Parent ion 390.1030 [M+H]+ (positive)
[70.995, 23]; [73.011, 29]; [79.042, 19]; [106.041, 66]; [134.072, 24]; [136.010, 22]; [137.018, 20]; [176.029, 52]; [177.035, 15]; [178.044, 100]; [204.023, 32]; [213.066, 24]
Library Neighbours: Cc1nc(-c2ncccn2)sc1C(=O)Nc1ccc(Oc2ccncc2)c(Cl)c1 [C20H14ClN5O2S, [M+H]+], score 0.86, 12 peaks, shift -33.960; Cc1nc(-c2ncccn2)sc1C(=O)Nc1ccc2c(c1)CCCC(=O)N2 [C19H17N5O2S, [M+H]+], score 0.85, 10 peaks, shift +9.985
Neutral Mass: 389.0946
Candidate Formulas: C20H15N5O2S (+2.8 ppm), C13H25Cl2N3O4S (+3.7 ppm), C12H11F4N9O2 (-3.8 ppm), C15H23Cl2F2NO4 (-3.8 ppm), C9H20F4N3O7P (-4.6 ppm); 150 CHNOPSFCl formulas within 10 ppm
Formula: C20H15N5O2S
Fragments: 213.066 C12H9N2O2+; 204.023 C9H6N3OS+; 178.044 C8H8N3S+; 176.029 C8H6N3S+; 79.042 C5H5N+
Smiles: n1cccc(Oc2ccc(NC(=O)c3sc(-c4ncccn4)nc3C)cc2)c1
Instrument: Bruker timsTOF Pro 2
Collision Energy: 60 eV
Ccs: 182.7
